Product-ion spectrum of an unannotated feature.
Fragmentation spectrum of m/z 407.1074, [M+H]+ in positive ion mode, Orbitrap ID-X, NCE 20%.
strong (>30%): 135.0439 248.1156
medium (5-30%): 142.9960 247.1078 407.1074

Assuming [M+H]+, what neutral mass results? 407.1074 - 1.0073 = 406.1001 Da.
107 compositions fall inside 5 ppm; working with C19H19FN2O5S (+0.6 ppm; RDBE 11).
Assigned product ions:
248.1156 C13H16N2O3+, loss of C6H4FO2S
247.1078 C13H15N2O3+, loss of C6H5FO2S
142.9960 C6H4FOS+, loss of C13H16N2O4
Candidate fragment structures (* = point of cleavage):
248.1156 *c1nc(-c2ccc(OC)cc2)oc1NCCOC
247.1078 *c1nc(-c2ccc(OC)cc2)oc1NCCOC
Final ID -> S(=O)(=O)(c1ccc(F)cc1)c1nc(-c2ccc(OC)cc2)oc1NCCOC | C19H19FN2O5S
